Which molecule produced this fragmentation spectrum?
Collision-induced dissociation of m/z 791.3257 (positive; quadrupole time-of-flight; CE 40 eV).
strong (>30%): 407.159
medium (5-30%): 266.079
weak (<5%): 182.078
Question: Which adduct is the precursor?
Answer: [2M+Na]+
Question: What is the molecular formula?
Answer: C21H24N2O5
Question: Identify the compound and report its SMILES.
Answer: O=C(O)CN(C(=O)CCNC(=O)c1ccc2ccccc2c1)C1CCOCC1
